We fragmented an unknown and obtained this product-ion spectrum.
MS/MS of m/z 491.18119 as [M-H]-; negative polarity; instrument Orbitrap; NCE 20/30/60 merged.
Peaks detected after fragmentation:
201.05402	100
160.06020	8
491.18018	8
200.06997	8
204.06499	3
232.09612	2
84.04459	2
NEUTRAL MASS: 492.1897
FORMULA: C27H28N2O7
RDBE: 15
SMILES: c1(OCC(=O)NC(Cc2ccccc2)C(=O)NCCCC(=O)O)ccc2c3c(c(=O)oc2c1)CCC3
